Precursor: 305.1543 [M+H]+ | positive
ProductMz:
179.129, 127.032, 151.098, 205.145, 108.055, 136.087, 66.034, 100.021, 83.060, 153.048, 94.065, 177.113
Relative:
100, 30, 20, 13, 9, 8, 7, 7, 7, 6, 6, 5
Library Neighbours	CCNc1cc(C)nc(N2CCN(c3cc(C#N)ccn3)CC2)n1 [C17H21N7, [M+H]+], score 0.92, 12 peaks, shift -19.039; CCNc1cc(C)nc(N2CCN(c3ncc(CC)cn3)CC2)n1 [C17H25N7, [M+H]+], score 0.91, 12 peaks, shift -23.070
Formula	C14H20N6S
Fragments	205.145 C11H17N4+; 179.129 C9H15N4+; 151.098 C7H11N4+; 136.087 C7H10N3+; 127.032 C5H7N2S+; 108.055 C5H6N3+; 83.060 C4H7N2+; 66.034 C4H4N+
Instrument	Orbitrap ID-X
Collision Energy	NCE 60
